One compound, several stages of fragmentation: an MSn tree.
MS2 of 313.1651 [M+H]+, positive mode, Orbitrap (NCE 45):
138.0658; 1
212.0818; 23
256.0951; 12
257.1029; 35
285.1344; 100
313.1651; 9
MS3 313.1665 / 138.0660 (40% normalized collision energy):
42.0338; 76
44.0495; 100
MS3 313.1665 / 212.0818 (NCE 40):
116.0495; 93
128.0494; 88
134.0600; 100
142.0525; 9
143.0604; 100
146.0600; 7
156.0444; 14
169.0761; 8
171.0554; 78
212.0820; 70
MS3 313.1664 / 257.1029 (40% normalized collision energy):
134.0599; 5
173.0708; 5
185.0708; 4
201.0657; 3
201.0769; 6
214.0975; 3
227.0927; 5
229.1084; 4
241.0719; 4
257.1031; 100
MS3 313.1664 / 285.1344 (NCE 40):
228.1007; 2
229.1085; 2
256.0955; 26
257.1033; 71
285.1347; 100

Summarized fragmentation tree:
C17H21N4O2+, minus C4H8 gives C13H13N4O2+
C17H21N4O2+, minus C2H4 gives C15H17N4O2+
Formula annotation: C17H20N4O2
Output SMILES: CCOc1ccc(-n2nc3c(OCC)nnc(C)c3c2C)cc1
Compound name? 7-ethoxy-2-(4-ethoxyphenyl)-3,4-dimethyl-2H-pyrazolo[3,4-d]pyridazine
